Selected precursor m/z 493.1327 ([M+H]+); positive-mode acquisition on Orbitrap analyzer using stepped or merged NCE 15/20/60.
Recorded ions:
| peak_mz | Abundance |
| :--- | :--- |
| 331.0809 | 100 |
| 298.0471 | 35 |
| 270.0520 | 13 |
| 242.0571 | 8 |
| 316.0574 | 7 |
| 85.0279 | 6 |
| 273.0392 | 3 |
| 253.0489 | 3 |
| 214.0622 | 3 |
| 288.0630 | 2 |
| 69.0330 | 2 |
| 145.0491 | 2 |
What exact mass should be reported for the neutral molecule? 492.1268
Anyone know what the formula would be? C23H24O12
Ring/double-bond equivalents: 12
What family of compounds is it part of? Benzenoids > Anthracenes
What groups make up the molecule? ketone; phenol; alcohol; methoxy; glycoside; benzene ring
SMILES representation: COc1c(OC2OC(CO)C(O)C(O)C2O)cc2c(c1O)C(=O)c1c(cc(C)c(O)c1OC)C2=O
Give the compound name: 3-(beta-D-Glucopyranosyloxy)-1,7-dihydroxy-2,8-dimethoxy-6-methyl-9,10-anthracenedione
